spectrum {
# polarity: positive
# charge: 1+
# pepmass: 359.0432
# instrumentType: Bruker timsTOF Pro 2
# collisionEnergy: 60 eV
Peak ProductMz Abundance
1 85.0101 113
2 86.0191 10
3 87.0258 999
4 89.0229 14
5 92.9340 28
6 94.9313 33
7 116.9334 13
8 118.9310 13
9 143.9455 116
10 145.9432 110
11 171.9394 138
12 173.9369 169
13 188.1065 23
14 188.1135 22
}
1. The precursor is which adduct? [M+H]+
2. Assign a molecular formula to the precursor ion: C14H20BrN2O2S+
3. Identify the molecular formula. C14H19BrN2O2S
4. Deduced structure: O=C(c1cc(Br)c[nH]1)N(CC1CCCO1)C1CCSC1
